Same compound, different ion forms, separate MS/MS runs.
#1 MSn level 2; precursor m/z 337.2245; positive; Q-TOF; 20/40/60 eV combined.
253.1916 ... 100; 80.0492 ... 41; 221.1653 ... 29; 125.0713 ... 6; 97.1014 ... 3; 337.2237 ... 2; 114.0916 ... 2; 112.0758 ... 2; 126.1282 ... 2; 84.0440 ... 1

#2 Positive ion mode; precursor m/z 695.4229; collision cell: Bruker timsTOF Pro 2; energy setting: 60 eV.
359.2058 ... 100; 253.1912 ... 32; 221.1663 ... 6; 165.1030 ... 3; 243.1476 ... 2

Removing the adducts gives 336.2172 from 337.2245 as [M+H]+, 336.2168 from 695.4229 as [2M+Na]+.
1. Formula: C17H28N4O3
2. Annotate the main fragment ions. from the [M+H]+ precursor, 253.1916 C14H25N2O2+; 221.1653 C13H21N2O+; 125.0713 C6H9N2O+; 80.0492 C5H6N+
3. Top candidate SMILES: C1C(OC)CC(c2nnc(C)o2)N1CC(=O)NCC1CCCCC1
